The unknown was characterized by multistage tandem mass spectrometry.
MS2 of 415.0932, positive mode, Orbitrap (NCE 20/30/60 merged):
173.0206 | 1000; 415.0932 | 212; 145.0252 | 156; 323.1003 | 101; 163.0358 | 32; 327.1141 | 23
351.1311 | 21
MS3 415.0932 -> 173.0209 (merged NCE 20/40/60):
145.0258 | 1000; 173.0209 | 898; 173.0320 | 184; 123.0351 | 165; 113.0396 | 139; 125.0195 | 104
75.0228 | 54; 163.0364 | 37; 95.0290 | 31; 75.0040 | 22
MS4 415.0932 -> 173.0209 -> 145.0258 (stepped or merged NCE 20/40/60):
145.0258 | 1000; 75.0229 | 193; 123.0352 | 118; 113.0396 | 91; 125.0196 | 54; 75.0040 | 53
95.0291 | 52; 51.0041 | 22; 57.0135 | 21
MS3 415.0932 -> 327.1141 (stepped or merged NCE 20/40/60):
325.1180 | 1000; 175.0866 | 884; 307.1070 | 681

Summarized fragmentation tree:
C18H18F3N2O4S+ -(C10H14N2O3S)-> C8H4F3O+ -(CO)-> C7H4F3+
{"adduct": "[M+H]+", "formula": "C18H17F3N2O4S", "smiles": "COc1ccc(N2CCCS2(=O)=O)cc1NC(=O)c1cccc(C(F)(F)F)c1"}
